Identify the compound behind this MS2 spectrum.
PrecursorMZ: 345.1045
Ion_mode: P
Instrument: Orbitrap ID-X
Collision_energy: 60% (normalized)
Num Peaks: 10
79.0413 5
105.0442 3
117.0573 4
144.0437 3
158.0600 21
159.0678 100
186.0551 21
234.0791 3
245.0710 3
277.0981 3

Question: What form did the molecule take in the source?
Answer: [M+H]+
Question: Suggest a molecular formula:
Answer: C18H14F2N2O3
Question: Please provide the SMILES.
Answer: COc1ccc2nccc(C(=O)Nc3cccc(OC(F)F)c3)c2c1
